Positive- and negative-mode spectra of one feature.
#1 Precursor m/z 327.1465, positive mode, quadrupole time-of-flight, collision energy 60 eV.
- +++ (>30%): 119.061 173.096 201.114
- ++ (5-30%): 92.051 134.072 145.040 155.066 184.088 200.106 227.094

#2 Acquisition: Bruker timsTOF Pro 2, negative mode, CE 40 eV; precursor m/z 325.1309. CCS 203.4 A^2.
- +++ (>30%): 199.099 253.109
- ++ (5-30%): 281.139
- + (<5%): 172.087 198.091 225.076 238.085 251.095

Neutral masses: 326.1392 from 327.1465 as [M+H]+, 326.1382 from 325.1309 as [M-H]-.
{"formula": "C17H18N4O3", "fragments": "from the [M-H]- precursor, 281.139 C16H17N4O-, 253.109 C14H13N4O-, 199.099 C11H11N4-", "smiles": "O=C(O)C1(C(=O)Nc2cccc(-c3nc(C4CC4)n[nH]3)c2)CCC1"}
